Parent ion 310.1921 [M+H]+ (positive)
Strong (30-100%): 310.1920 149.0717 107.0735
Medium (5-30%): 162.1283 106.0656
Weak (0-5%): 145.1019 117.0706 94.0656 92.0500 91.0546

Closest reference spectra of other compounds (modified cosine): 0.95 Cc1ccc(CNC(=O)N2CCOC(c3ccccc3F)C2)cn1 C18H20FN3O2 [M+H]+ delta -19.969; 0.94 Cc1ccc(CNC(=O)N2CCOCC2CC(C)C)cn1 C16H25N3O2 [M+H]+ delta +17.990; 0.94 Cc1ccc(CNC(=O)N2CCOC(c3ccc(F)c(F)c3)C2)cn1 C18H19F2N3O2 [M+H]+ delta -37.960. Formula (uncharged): C19H23N3O. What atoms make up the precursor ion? C19H24N3O+. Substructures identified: urea; benzene ring; pyridine; pyrrolidine. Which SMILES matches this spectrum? Cc1ccc(CNC(=O)N2CCC(Cc3ccccc3)C2)cn1. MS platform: Bruker timsTOF Pro 2. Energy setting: 20/40/60 eV combined. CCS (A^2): 183.2.
